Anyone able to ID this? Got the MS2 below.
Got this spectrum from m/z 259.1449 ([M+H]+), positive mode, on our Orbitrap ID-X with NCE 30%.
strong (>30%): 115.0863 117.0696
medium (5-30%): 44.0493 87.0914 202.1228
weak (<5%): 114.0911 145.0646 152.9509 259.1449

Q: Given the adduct [M+H]+, what is the neutral mass? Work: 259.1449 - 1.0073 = 258.1376 Da.
How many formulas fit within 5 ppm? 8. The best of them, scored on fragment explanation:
C8H18N8S +0.4 ppm, 22%
C10H21F3N2S -0.5 ppm, 22%
C12H19FN2O3 -1.3 ppm, 51%
C6H20FN6O2P +2.7 ppm, 99%
C15H18N2O2 +3.1 ppm, 99%
Rather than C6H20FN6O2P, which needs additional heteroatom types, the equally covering C15H18N2O2 is selected (+3.1 ppm, RDBE 8).
Explaining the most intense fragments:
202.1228 C13H16NO+, loss of C2H3NO
117.0696 C9H9+, loss of C6H10N2O2
115.0863 C5H11N2O+, loss of C10H8O
87.0914 C4H11N2+, loss of C11H8O2
44.0493 C2H6N+, loss of C13H13NO2
Compound: O=C1CN(C(=O)C2Cc3ccccc3C2)CCCN1; Formula: C15H18N2O2
